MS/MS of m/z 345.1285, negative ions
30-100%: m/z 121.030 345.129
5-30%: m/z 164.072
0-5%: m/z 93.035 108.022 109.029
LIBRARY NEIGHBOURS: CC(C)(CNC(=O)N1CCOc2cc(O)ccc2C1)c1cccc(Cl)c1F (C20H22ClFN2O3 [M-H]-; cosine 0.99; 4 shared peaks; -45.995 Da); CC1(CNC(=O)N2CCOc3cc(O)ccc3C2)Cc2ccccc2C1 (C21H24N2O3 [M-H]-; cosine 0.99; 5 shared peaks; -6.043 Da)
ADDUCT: [M-H]-
FORMULA: C18H22N2O3S
PRECURSOR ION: C18H21N2O3S-
SMILES: c1ccsc1CC(C)CNC(=O)N1CCOc2cc(O)ccc2C1
INSTRUMENT: Bruker timsTOF Pro 2
COLLISION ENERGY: stepped 20/40/60 eV
CCS: 180.3
